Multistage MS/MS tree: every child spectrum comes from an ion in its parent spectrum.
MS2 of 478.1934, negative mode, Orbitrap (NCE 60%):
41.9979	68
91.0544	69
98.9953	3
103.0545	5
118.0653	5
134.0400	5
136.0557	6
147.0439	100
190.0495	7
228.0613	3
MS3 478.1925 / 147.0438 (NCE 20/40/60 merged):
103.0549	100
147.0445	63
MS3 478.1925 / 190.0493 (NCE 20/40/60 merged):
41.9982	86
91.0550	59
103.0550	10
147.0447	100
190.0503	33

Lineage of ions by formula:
C27H26F2N3O3-, minus C20H21F2O2 gives C7H5N3O-
Question: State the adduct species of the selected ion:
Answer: [M-H]-
Question: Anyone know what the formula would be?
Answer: C27H27F2N3O3
Question: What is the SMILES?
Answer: O=C(O)C(Cc1ccccc1)NC(=O)N1CCN(C(c2ccc(F)cc2)c2ccc(F)cc2)CC1
